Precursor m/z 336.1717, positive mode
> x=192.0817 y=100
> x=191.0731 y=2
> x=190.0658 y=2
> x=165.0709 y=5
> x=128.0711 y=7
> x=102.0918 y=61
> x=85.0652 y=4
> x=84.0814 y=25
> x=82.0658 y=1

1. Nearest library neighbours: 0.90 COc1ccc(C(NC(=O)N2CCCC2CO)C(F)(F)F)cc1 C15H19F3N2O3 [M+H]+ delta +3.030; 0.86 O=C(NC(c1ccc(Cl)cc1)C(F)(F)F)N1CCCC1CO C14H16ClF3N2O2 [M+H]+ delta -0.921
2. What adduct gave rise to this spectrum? [M+H]+
3. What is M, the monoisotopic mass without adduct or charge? 335.1634
4. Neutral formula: C20H21N3O2
5. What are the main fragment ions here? 192.0817 C14H10N+, 165.0709 C13H9+, 128.0711 C6H10NO2+, 102.0918 C5H12NO+, 84.0814 C5H10N+
6. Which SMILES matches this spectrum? N#Cc1ccccc1-c1ccc(CNC(=O)N2CCCC2CO)cc1
7. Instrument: Bruker timsTOF Pro 2
8. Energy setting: 40 eV
9. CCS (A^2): 172.9
